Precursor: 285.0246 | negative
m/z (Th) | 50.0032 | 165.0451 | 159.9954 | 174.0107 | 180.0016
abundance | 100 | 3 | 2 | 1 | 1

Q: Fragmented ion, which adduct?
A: [M-H]-
Q: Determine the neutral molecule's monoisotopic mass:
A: 286.0321
Q: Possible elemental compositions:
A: C12H9ClF2N2O2 (-0.6 ppm), C7H6F4N4O4 (-2.2 ppm), C8H16ClN2O3PS (+3.8 ppm), C8H10N6O2S2 (+4.2 ppm); 25 CHNOPSFCl formulas within 5 ppm
Q: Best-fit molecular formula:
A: C12H9ClF2N2O2
Q: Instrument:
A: Orbitrap ID-X
Q: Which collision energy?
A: NCE 60
